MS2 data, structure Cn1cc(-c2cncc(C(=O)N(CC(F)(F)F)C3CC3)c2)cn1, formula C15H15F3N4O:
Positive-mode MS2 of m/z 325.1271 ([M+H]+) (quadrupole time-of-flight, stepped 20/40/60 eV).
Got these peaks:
m/z: 104.0503, relInt: 31 | m/z: 116.0504, relInt: 26 |
m/z: 131.0609, relInt: 72 | m/z: 143.0534, relInt: 22 |
m/z: 144.0572, relInt: 28 | m/z: 145.0741, relInt: 31 |
m/z: 157.0684, relInt: 32 | m/z: 158.0716, relInt: 175 |
m/z: 159.0794, relInt: 230 | m/z: 172.0874, relInt: 64 |
m/z: 188.0822, relInt: 49 | m/z: 198.1031, relInt: 75 |
m/z: 199.0995, relInt: 46 | m/z: 200.1187, relInt: 39 |
m/z: 214.0915, relInt: 26 | m/z: 215.0936, relInt: 30 |
m/z: 227.0931, relInt: 40 | m/z: 283.0811, relInt: 21 |
m/z: 297.0961, relInt: 56 | m/z: 325.1278, relInt: 1000
